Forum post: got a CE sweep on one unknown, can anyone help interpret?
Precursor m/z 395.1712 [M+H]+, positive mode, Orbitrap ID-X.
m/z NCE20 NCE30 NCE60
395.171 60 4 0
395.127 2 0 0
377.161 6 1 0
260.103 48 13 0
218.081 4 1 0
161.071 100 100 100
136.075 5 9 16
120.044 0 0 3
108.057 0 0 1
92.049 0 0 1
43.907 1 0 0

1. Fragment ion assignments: 260.103 C13H14N3O3+; 161.071 C9H9N2O+; 136.075 C8H10NO+
2. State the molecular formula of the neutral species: C21H22N4O4
3. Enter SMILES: COc1cccc(N2CC(C(=O)NCc3cc(-c4ccco4)n(C)n3)CC2=O)c1
